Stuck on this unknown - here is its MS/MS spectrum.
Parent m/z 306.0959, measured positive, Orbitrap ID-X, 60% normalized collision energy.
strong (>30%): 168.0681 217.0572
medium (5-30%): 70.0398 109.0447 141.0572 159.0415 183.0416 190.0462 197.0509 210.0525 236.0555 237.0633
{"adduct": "[M+H]+", "formula": "C14H10F3N5", "groups": "benzene ring, trifluoromethyl", "smiles": "FC(F)(F)c1cccc(-n2cccc2C=Nn2cnnc2)c1"}
